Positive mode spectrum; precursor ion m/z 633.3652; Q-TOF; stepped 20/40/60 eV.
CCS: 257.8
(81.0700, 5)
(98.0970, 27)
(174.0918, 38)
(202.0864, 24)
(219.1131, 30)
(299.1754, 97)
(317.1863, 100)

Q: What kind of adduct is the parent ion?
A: [2M+H]+
Q: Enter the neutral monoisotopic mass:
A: 316.1787
Q: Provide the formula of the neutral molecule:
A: C18H24N2O3
Q: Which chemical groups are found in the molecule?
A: amide, lactam, alcohol, benzene ring
Q: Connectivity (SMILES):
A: C1(O)CCC(NC(=O)Cc2ccc(N3CCCC3=O)cc2)CC1
